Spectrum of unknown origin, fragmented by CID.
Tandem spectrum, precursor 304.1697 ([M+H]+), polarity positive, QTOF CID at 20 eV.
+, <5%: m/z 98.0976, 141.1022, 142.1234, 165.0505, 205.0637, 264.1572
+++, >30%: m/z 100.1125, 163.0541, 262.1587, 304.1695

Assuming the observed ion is [M+H]+, M is 304.1697 - 1.0073 = 303.1624 Da.
Mass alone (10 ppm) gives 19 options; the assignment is C13H25N3O3S, error +2.5 ppm, RDBE 3.
The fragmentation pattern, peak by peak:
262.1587 C11H24N3O2S+, loss of ketene (C2H2O)
100.1125 C6H14N+, loss of C7H12N2O3S
Give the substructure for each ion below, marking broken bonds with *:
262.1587 *N1CCCN(S(=O)(=O)N2CCC(C)CC2)CC1
100.1125 *N1CCC(C)CC1
The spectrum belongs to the C13H25N3O3S compound CC(=O)N1CCCN(S(=O)(=O)N2CCC(C)CC2)CC1.
